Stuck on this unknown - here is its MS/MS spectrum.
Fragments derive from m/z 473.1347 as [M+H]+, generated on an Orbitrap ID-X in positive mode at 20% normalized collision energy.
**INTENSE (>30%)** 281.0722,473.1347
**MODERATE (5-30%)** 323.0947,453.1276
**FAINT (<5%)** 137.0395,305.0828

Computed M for [M+H]+: 473.1347 - 1.0073 = 472.1274
Mass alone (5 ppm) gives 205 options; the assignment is C22H16F4N6O2, error +0.7 ppm, RDBE 16.
Assign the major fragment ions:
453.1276 C22H16F3N6O2+, loss of hydrogen fluoride (FH)
281.0722 C16H10FN2O2+, loss of C6H7F3N4
Observed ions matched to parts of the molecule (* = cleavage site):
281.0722 *C(=O)c1cc(Cc2n[nH]c(=O)c3ccccc23)ccc1F
Answer: Fluzoparib; C22H16F4N6O2; O=C(c1cc(Cc2n[nH]c(=O)c3ccccc23)ccc1F)N1CCn2nc(C(F)(F)F)nc2C1
